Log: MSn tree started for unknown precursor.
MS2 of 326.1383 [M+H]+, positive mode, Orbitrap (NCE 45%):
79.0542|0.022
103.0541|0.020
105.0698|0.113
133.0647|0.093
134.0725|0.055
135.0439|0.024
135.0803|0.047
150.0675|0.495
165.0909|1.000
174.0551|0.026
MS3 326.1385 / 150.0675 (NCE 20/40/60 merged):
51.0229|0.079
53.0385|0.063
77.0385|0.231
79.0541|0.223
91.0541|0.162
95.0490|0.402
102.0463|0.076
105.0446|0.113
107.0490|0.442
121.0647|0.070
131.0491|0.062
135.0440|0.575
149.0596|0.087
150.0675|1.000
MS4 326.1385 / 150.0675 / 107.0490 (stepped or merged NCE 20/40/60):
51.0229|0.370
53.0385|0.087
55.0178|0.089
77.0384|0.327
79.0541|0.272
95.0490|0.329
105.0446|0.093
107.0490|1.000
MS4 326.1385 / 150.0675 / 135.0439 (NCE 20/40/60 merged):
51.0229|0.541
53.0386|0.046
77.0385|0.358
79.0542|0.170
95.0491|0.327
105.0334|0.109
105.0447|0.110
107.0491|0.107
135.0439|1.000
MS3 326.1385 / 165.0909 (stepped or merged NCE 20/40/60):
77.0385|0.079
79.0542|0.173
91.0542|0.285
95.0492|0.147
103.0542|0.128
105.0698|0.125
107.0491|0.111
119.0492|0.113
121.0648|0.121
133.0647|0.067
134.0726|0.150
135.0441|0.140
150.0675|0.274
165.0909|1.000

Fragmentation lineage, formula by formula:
C19H20NO4+, minus C10H10NO2 gives C9H10O2+, minus C2H3O gives C7H7O+
C19H20NO4+, minus C10H10NO2 gives C9H10O2+, minus CH3 gives C8H7O2+
C19H20NO4+, minus C9H7NO2 gives C10H13O2+
- Candidate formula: C19H19NO4
- Candidate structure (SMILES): COc1ccc(CCNc2cc(=O)oc3ccccc23)cc1OC
